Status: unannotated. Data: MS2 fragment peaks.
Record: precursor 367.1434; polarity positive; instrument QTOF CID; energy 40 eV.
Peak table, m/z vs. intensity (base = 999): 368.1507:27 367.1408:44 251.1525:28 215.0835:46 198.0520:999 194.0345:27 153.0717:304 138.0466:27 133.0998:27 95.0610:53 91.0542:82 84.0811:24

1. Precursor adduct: [M+Na]+
2. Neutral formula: C19H21FN2O3
3. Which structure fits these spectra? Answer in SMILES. COc1ccc(C(C)NC(=O)c2cc3c([nH]c2=O)CCCC3)cc1F
